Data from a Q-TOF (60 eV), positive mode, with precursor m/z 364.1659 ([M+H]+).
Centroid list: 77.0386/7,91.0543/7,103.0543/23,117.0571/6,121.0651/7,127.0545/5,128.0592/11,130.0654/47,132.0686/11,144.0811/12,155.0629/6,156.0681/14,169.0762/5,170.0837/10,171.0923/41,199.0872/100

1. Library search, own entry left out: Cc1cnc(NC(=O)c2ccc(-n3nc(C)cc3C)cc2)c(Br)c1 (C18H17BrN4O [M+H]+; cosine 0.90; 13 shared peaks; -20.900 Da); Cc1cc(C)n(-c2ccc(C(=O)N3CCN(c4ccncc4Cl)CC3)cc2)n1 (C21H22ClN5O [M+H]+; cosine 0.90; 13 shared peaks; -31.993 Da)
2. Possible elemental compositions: C21H21N3O3 (+0.9 ppm), C13H25N5O5S (+2.7 ppm), C12H26N7O2PS (-5.5 ppm), C17H27ClFNO4 (-7.3 ppm), C9H27ClN7O4P (+9.8 ppm); 70 CHNOPSFCl formulas within 10 ppm
3. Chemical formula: C21H21N3O3
4. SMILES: COC(=O)c1ccc(C)c(NC(=O)c2ccc(-n3nc(C)cc3C)cc2)c1
